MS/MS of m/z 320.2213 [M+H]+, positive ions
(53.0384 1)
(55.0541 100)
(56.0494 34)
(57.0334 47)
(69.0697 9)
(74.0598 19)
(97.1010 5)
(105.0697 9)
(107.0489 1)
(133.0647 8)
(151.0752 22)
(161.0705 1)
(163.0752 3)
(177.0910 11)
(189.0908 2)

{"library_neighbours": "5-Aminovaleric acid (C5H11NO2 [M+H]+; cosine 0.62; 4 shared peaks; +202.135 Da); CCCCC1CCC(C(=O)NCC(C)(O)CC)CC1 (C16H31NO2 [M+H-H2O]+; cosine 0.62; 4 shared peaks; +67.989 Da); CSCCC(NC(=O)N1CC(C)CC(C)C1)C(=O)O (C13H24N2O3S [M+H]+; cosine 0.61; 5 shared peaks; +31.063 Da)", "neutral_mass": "319.2147", "formula": "C19H29NO3", "fragments": "151.0752 C9H11O2+; 74.0598 C3H8NO+; 57.0334 C3H5O+; 56.0494 C3H6N+; 55.0541 C4H7+", "groups": "ketone; alcohol; secondary amine; benzene ring", "smiles": "CCC(=O)c1ccc(OCC(O)CNC2CCCCCC2)cc1", "instrument": "Orbitrap ID-X", "collision_energy": "60% (normalized)"}
